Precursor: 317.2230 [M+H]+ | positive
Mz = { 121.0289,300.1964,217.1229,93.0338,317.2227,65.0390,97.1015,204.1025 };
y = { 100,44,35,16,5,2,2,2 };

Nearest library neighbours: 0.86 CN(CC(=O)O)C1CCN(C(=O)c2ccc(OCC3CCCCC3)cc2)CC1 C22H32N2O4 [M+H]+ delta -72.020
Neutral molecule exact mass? 316.2151
Molecular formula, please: C19H28N2O2
Product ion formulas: 300.1964 C19H26NO2+, 217.1229 C14H17O2+, 121.0289 C7H5O2+, 93.0338 C6H5O+
Candidate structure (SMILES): NC(CNC(=O)c1ccc(OCC2CCCCC2)cc1)C1CC1
Assigned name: N-(2-amino-2-cyclopropylethyl)-4-(cyclohexylmethoxy)benzamide
Instrument: Bruker timsTOF Pro 2
CE: 20/40/60 eV combined
Collision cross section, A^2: 195.6
